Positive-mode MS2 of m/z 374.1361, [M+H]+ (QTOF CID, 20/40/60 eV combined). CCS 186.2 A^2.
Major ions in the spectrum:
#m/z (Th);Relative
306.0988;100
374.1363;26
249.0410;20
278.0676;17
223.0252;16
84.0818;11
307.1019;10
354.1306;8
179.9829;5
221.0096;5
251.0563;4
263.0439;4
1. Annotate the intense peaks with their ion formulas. 306.0988 C13H16ClF3N3+; 278.0676 C11H12ClF3N3+; 249.0410 C10H9ClF3N2+
2. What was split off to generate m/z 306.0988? C3H4N2
3. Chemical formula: C16H19ClF3N5
4. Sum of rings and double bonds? 8
5. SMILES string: FC(F)(F)c1cnc(N2CCN(CCCn3ccnc3)CC2)c(Cl)c1
